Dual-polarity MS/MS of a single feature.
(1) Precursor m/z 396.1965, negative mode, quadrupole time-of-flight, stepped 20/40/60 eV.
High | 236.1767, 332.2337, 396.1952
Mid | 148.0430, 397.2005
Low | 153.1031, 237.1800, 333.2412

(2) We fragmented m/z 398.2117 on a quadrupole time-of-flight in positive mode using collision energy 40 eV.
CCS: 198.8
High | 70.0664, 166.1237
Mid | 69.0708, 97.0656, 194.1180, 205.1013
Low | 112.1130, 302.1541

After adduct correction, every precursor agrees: 397.2038 from 396.1965 as [M-H]-, 397.2044 from 398.2117 as [M+H]+.
{"formula": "C19H31N3O4S", "fragments": "from the [M+H]+ precursor, 194.1180 C11H16NO2+; 166.1237 C10H16NO+; 97.0656 C6H9O+; 70.0664 C4H8N+; 69.0708 C5H9+", "smiles": "O=C(C1CCCN1C(=O)C1CCCC1)N1CC(S(=O)(=O)NC2CCCC2)C1"}
